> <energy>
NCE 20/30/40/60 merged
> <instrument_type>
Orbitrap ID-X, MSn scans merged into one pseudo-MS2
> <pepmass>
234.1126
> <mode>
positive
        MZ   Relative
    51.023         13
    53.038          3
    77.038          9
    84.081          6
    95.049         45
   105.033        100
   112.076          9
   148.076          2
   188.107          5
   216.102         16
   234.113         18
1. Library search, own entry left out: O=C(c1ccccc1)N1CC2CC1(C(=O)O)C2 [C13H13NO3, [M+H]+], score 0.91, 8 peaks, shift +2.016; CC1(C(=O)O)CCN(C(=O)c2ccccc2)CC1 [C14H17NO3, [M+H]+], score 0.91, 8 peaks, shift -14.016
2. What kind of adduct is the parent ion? [M+H]+
3. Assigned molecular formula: C13H15NO3
4. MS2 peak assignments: 216.102 C13H14NO2+, 188.107 C12H14NO+, 112.076 C6H10NO+, 105.033 C7H5O+, 95.049 C6H7O+, 84.081 C5H10N+, 77.038 C6H5+, 51.023 C4H3+
5. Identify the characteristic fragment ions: 105.033 = benzoyl; 84.081 = tetrahydropyridinium (piperidine type); 77.038 = phenyl
6. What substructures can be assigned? carboxylic acid; amide; benzene ring; piperidine
7. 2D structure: OC(=O)C1CCCN(C(=O)c2ccccc2)C1
